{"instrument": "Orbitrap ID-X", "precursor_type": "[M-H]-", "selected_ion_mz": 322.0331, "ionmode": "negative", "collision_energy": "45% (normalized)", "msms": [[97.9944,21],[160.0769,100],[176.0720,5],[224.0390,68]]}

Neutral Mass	323.0398
Precursor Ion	C13H12N3O3S2-
Fragments	224.0390 C10H10NO3S-, 160.0769 C10H10NO-, 97.9944 C3H2N2S-
Formula	C13H13N3O3S2
Rdbe	9
Groups	amide; sulfonamide; benzene ring; thiazole
Smiles	O=C(Nc1ccc(S(=O)(=O)Nc2nccs2)cc1)C1CC1
